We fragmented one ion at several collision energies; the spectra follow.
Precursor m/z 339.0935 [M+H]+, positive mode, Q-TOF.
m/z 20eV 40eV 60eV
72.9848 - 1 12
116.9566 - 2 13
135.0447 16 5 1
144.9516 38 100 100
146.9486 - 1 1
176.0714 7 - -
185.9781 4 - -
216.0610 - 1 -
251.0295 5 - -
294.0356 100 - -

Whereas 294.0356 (C14H13ClNO2S+) is the most intense fragment under gentle conditions, 144.9516 (C5H2ClOS+) prevails under harsh ones.
Formula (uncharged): C16H19ClN2O2S. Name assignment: 5-chloro-N-[2-(dimethylamino)-2-(4-methoxyphenyl)ethyl]thiophene-2-carboxamide. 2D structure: COc1ccc(C(CNC(=O)c2ccc(Cl)s2)N(C)C)cc1.
